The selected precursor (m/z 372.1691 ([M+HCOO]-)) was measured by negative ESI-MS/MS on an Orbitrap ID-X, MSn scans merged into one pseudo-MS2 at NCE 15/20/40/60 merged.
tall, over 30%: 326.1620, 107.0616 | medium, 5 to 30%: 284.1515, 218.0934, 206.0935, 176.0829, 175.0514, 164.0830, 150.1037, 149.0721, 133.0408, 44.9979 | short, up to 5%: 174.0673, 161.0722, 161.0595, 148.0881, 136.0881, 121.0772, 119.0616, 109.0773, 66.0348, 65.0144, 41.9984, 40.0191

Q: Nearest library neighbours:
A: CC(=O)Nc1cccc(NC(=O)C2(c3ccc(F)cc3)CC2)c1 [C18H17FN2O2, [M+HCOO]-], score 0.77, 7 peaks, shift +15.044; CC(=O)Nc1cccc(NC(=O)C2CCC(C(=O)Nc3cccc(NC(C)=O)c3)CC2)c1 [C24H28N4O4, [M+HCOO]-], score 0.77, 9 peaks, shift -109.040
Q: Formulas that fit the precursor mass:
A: C13H29NO6S (-2.0 ppm), C9H26ClN9S (-3.5 ppm), C17H21N5O2 (+4.2 ppm), C13H26FNO7 (+4.8 ppm); 14 CHNOPSFCl formulas within 5 ppm
Q: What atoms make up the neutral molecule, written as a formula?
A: C17H21N5O2
Q: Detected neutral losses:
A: CH2O2 (formic acid from the adduct) to 326.1620
Q: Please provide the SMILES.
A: CC(=O)Nc1cccc(NC(=O)CN2Cc3cn[nH]c3C(C)C2)c1
